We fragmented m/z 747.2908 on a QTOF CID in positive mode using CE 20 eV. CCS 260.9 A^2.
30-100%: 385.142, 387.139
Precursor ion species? [2M+Na]+. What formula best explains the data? C18H23ClN4O2. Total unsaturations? 9.
